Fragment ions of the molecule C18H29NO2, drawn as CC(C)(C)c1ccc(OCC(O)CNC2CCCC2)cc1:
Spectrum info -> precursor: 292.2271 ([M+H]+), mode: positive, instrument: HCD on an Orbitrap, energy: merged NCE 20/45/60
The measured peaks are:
292.2271 100 C18H30NO2+
133.0644 20 C9H9O+
57.0696 19 C4H9+
56.0492 18 C3H6N+
74.0597 13 C3H8NO+
69.0695 8 C5H9+
189.1271 8 C13H17O+
105.0695 8 C8H9+
